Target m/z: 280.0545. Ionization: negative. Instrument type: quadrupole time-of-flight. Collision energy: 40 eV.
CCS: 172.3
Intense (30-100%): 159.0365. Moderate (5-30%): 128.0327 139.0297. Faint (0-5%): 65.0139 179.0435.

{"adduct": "[M-H]-", "formula": "C12H9F2N3O3", "smiles": "O=C(O)CNC(=O)c1ccn(-c2c(F)cccc2F)n1"}
